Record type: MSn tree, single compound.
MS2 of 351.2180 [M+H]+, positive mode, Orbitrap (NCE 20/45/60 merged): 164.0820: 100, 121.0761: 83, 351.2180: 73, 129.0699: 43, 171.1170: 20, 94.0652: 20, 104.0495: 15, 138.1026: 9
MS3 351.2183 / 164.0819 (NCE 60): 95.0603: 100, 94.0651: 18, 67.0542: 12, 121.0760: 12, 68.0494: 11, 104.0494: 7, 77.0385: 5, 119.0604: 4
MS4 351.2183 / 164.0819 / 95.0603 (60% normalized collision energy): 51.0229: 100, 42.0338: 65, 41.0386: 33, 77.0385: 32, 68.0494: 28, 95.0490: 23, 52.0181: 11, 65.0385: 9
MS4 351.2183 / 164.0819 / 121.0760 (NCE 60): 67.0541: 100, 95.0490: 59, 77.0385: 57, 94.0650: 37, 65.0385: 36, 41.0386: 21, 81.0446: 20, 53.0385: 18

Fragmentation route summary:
C21H27N4O+, minus C13H17N gives C8H10N3O+, minus C3H3NO gives C5H7N2+
C21H27N4O+, minus C13H17N gives C8H10N3O+, minus CHNO gives C7H9N2+
FORMULA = C21H26N4O
SMILES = O=C(NC1CCc2nc[nH]c2C1)NC1C2CCC1Cc1ccccc1C2
